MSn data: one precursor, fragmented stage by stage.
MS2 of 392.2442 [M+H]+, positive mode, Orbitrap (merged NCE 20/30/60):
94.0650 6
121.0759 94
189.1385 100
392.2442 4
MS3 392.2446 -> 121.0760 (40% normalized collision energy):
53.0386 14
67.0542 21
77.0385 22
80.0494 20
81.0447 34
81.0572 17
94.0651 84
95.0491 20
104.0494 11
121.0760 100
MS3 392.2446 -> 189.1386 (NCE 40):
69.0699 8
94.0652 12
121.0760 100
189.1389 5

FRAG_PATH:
C23H30N5O+ -(C16H21N3O)-> C7H9N2+
C23H30N5O+ -(C11H13N3O)-> C12H17N2+
Formula	C23H29N5O
Smiles	CC(C)(C#N)c1ccc(NC(=O)NC2CCCc3cn(C4CCCC4)nc32)cc1
